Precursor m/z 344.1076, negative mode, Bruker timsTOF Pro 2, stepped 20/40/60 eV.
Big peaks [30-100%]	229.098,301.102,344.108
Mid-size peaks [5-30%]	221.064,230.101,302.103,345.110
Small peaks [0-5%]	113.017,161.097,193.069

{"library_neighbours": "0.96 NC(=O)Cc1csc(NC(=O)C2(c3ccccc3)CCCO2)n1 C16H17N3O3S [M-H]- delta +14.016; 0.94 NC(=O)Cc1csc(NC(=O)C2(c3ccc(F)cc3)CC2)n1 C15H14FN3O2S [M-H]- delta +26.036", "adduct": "[M-H]-", "neutral_mass": "345.1147", "candidate_formulas": "C15H13F2N7O (-0.3 ppm), C17H19N3O3S (+0.5 ppm), C12H20ClN7OS (+3.0 ppm), C14H26ClF2NS2 (-4.2 ppm), C14H17F6NO2 (-4.3 ppm); 70 CHNOPSFCl formulas within 10 ppm", "formula": "C17H19N3O3S", "fragments": "301.102 C16H17N2O2S-; 113.017 C4H5N2S-", "neutral_losses": "CHNO (isocyanic acid) to 301.102", "name": "N-[4-(carbamoylmethyl)-1,3-thiazol-2-yl]-2-[5-(2-methylcyclopropyl)furan-2-yl]cyclopropane-1-carboxamide", "smiles": "CC1CC1c1ccc(C2CC2C(=O)Nc2nc(CC(N)=O)cs2)o1"}
